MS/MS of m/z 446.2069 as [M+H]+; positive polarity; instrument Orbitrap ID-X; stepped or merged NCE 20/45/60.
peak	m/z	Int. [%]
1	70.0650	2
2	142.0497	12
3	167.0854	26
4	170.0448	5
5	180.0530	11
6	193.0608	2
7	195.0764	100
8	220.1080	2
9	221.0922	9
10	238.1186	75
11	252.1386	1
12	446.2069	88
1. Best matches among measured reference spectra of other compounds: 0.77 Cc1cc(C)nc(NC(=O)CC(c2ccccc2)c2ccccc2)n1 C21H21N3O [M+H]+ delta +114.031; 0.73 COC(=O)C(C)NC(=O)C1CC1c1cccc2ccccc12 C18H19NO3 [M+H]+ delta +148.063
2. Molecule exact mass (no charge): 445.2002
3. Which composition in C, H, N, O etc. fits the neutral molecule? C26H27N3O4
4. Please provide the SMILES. COc1cn2c(cc1=O)C(=O)N(CCNC(=O)CC(c1ccccc1)c1ccccc1)CC2
